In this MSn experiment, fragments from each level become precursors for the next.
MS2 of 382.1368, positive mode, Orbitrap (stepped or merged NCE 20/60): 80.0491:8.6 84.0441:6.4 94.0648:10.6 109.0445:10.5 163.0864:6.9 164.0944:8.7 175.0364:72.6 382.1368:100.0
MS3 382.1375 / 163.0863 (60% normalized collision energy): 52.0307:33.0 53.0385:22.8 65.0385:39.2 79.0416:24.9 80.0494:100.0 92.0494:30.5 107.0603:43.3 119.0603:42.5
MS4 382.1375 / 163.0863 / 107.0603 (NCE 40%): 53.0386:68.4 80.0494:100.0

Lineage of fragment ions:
C18H19F3N3O3+, minus C9H8F3NO2 gives C9H11N2O+, minus C3H4O gives C6H7N2+
Question: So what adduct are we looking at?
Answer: [M+H]+
Question: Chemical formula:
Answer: C18H18F3N3O3
Question: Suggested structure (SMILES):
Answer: O=C(NCc1ccc(OC(F)(F)F)cc1)c1cncc(N2CCOCC2)c1
